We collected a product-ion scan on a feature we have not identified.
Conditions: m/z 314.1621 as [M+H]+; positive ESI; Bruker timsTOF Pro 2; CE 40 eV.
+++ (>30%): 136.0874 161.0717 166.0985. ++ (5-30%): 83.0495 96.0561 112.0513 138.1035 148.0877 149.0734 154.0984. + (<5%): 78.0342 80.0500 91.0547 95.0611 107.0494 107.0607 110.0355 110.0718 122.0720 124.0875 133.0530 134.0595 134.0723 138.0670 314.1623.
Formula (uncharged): C16H19N5O2
Structure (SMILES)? Cc1ccc2oc(NCC3CCOC3c3nnc(C)[nH]3)nc2c1
